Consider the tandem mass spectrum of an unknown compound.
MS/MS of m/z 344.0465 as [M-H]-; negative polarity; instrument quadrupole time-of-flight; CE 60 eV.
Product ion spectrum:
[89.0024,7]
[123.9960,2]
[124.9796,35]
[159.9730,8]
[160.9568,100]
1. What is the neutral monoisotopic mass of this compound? 345.0535
2. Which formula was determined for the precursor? C15H16Cl2NO4-
3. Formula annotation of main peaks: 160.9568 C6H3Cl2O-, 124.9796 C6H2ClO-, 89.0024 C6HO-
4. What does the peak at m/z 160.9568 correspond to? C6H3Cl2O-
5. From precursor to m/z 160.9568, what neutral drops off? C9H13NO3
6. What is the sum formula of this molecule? C15H17Cl2NO4
7. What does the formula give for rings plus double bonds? 7
8. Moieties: carboxylic acid, amide, benzene ring, aryl chloride
9. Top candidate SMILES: CC(Oc1ccc(Cl)cc1Cl)C(=O)NC1CCCC1C(=O)O
